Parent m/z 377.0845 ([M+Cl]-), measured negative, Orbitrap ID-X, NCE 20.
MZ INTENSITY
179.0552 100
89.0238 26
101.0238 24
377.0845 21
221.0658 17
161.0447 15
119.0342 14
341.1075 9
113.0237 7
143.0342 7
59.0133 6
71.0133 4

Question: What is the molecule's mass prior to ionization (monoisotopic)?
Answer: 342.1162
Question: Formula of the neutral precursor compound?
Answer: C12H22O11
Question: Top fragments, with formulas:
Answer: 221.0658 C8H13O7-, 179.0552 C6H11O6-, 161.0447 C6H9O5-, 101.0238 C4H5O3-, 89.0238 C3H5O3-
Question: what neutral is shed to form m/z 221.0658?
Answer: C4H9ClO4
Question: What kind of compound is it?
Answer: Organooxygen compounds
Question: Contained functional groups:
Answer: alcohol; glycoside
Question: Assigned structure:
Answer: OCC1OC(OCC2OC(O)(CO)C(O)C2O)C(O)C(O)C1O
Question: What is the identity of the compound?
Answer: 6-O-alpha-D-glucopyranosyl-beta-D-fructofuranose
